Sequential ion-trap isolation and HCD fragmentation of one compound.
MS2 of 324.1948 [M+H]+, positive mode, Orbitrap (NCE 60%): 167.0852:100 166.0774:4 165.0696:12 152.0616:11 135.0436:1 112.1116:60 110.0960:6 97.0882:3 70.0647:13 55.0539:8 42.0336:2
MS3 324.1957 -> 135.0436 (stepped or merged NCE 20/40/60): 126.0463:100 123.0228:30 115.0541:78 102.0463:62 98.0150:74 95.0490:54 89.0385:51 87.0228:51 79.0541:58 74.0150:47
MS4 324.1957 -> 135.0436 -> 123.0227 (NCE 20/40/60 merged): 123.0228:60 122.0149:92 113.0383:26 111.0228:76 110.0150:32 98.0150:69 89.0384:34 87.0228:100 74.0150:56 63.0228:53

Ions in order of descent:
C21H26NO2+ -(C13H19N)-> C8H7O2+
Formula: C21H25NO2
Smiles: CC(CN1CCCC1)OC(=O)C(c1ccccc1)c1ccccc1
